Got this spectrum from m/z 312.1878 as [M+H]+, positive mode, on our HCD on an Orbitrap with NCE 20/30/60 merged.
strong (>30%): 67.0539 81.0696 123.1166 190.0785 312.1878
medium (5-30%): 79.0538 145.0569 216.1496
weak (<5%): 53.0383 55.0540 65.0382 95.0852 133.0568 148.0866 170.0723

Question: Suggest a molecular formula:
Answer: C16H23F2N3O
Question: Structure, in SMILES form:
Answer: Cc1cc(C(F)F)nn1CC(=O)NC(C)C1CC2CCC1C2
